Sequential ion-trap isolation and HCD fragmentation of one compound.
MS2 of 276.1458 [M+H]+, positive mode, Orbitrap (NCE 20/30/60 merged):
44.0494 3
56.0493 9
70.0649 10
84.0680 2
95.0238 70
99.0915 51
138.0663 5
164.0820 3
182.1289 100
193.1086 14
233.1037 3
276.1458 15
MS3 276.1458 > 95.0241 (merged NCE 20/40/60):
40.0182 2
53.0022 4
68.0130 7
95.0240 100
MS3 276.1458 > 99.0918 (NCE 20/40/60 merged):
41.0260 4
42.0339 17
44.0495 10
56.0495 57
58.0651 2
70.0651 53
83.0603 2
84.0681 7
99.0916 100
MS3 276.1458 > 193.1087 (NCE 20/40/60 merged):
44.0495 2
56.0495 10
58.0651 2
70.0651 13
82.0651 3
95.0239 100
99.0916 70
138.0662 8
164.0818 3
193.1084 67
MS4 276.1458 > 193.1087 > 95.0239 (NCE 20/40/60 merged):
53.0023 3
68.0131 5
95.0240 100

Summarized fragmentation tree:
C13H18N5O2+ -(C9H15N3O)-> C4H3N2O+
C13H18N5O2+ -(C8H7N3O2)-> C5H11N2+
C13H18N5O2+ -(C4H5NO)-> C9H13N4O+ -(C5H10N2)-> C4H3N2O+
formula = C13H17N5O2
smiles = Cc1cc(CN2CCN(C(=O)c3cn[nH]c3)CC2)no1
